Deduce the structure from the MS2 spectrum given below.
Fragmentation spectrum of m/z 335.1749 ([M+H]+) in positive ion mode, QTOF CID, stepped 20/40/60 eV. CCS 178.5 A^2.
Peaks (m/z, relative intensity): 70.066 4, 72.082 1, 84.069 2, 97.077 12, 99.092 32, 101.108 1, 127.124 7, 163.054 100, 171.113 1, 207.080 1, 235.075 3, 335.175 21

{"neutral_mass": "334.1675", "precursor_ion": "C13H27N4O4S+", "fragments": "235.075 C8H15N2O4S+, 127.124 C7H15N2+, 99.092 C5H11N2+, 97.077 C5H9N2+, 70.066 C4H8N+", "formula": "C13H26N4O4S", "rdbe": "3", "groups": "carboxylic acid; tertiary amine; sulfonamide; piperazine", "name": "2-{4-[(4-methylpiperazin-1-yl)sulfonyl]piperazin-1-yl}butanoic acid", "smiles": "CCC(C(=O)O)N1CCN(S(=O)(=O)N2CCN(C)CC2)CC1"}
